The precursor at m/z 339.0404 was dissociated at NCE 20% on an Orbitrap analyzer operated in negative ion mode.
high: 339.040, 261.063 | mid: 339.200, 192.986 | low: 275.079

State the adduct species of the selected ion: [M-H]-
Elemental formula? C10H14F2N4O3S2
Canonical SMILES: CS(=O)(=O)Nc1nnc(NC(=O)C2CCCC(F)(F)C2)s1
